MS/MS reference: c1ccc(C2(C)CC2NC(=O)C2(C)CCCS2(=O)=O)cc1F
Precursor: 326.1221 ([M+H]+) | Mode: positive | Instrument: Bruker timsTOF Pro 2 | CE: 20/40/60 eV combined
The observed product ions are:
Dominant [> 30 %] | 109.0453 [C7H6F+], 149.0768 [C10H10F+]
Intermediate [5–30 %] | 115.0216 [C5H7OS+], 123.0615 [C8H8F+], 134.0529 [C9H7F+], 161.0274 [C6H9O3S+], 178.0535 [C6H12NO3S+], 190.0538 [C7H12NO3S+], 326.1217 [C16H21FNO3S+]
Minor [≤ 5 %] | 73.0112 [C3H5S+], 87.0263 [C4H7S+], 103.0544 [C8H7+], 129.0698 [C10H9+], 133.0453 [C9H6F+], 147.0606 [C10H8F+]
Ion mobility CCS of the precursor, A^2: 170.9
